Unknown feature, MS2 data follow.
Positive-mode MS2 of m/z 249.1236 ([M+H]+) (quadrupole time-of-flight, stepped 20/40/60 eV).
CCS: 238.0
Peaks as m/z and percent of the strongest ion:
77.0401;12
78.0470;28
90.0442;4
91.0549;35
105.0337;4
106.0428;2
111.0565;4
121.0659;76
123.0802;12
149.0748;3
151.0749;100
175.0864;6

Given [M+H]+, one obtains M = 249.1236 - 1.0073 = 248.1163 Da.
Of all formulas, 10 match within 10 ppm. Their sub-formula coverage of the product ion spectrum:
C13H16N2O3 +0.9 ppm, 97%
C8H17ClN6O +4.4 ppm, 52%
C7H17N6O2P +5.1 ppm, 96%
The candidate C13H16N2O3 wins on explained fragment intensity; error +0.9 ppm, RDBE 7.
Here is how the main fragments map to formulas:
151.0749 C9H11O2+, loss of C4H6N2O
123.0802 C8H11O+, loss of C5H6N2O2
121.0659 C8H9O+, loss of C5H8N2O2
91.0549 C7H7+, loss of C6H10N2O3; benzyl/tropylium
78.0470 C6H6+, loss of C7H11N2O3
What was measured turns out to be C(Nc1cc(C)on1)c1cc(OC)ccc1OC, i.e. C13H16N2O3.
